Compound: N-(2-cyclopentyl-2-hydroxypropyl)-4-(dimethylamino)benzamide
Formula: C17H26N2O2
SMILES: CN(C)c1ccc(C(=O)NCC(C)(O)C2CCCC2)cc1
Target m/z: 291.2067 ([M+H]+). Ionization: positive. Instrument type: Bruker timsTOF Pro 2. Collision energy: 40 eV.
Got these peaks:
Product m/z,intensity,label
164.095,0.02,C9H12N2O+
163.087,0.03,C9H11N2O+
148.076,1.00,C9H10NO+
134.061,0.21,C8H8NO+
120.082,0.07,C8H10N+
109.102,0.02,C8H13+
Collision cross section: 174.4
